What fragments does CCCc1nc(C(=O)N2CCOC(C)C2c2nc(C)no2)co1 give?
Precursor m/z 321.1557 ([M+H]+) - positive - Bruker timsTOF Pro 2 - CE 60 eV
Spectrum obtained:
67.0424 6 C4H5N+; 80.0501 21 C5H6N+; 82.0293 4 C4H4NO+; 82.0657 8 C5H8N+; 84.0451 8 C4H6NO+; 92.0498 2 C6H6N+; 98.0609 2 C5H8NO+; 99.0682 6; 100.0756 3 C5H10NO+; 110.0241 4 C5H4NO2+; 110.0606 100 C6H8NO+; 138.0553 57 C7H8NO2+; 152.0708 2 C8H10NO2+; 156.0663 2
